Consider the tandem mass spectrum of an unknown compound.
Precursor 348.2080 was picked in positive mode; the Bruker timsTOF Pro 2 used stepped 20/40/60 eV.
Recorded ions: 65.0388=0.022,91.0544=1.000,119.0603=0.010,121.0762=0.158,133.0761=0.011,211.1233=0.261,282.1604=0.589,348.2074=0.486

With [M+H]+ as the ion type, we get M = 348.2080 - 1.0073 = 347.2007.
My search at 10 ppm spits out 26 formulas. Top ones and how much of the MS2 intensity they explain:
C14H27ClFN7 +1.9 ppm, 86%
C22H25N3O +2.8 ppm, 100%
C12H23F2N9O +3.9 ppm, 100%
Rather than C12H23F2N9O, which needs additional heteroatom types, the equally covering C22H25N3O is selected (+2.8 ppm, RDBE 12).
Reading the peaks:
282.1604 C17H20N3O+, loss of C5H6
211.1233 C14H15N2+, loss of C8H11NO
121.0762 C7H9N2+, loss of C15H17NO
91.0544 C7H7+, loss of C15H19N3O; benzyl/tropylium
Fragment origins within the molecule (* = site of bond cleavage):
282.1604 *CC(*)C(=O)NC1CCCc2c1cnn2Cc1ccccc1
211.1233 *C1CCCc2c1cnn2Cc1ccccc1
121.0762 *C1CCCc2c1cnn2*
91.0544 *Cc1ccccc1
Assigned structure O=C(NC1CCCc2c1cnn2Cc1ccccc1)C1CC2C=CC1C2; molecular formula C22H25N3O.
